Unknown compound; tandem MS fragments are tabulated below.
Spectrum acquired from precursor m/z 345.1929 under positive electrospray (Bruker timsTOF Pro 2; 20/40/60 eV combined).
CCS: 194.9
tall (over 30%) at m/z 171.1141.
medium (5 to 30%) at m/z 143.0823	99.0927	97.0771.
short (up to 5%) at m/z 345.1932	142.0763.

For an [M+H]+ ion, the uncharged species has mass 345.1929 - 1.0073 = 344.1856 Da.
Mass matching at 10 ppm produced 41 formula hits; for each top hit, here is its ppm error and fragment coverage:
C15H25FN4O4 -1.0 ppm, 100%
C18H24N4O3 +2.3 ppm, 100%
C16H29N2O4P -2.5 ppm, 100%
C12H25N8O2P +5.3 ppm, 100%
Fragment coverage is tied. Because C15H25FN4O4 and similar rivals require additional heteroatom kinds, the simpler C18H24N4O3 is chosen (+2.3 ppm; RDBE 9).
Explained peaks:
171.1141 C8H15N2O2+, loss of C10H10N2O
143.0823 C6H11N2O2+, loss of C12H14N2O
99.0927 C5H11N2+, loss of C13H14N2O3
97.0771 C5H9N2+, loss of C13H16N2O3
Substructures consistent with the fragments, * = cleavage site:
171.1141 *CN1CCN(C(=O)OCC)CC1
99.0927 *CN1CCN(*)CC1
97.0771 *CN1CCN(*)CC1
All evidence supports C18H24N4O3 with the connectivity CCOC(=O)N1CCN(Cc2nnc(Cc3ccccc3C)o2)CC1.
